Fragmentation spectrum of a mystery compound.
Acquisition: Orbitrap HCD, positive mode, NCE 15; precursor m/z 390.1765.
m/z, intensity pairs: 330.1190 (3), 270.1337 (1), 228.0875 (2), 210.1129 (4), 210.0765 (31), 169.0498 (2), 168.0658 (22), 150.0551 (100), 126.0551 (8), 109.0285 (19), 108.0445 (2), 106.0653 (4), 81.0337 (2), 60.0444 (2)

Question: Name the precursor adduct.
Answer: [M+H]+
Question: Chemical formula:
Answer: C17H27NO9
Question: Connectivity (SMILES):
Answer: CC(=O)NC1C(OC(C)C)OC(COC(C)=O)C(OC(C)=O)C1OC(C)=O
